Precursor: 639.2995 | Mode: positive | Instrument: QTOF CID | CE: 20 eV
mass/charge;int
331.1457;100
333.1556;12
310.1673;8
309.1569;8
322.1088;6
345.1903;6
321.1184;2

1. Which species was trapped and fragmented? [2M+Na]+
2. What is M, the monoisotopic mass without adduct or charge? 308.1558
3. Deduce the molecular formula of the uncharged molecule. C16H24N2O2S
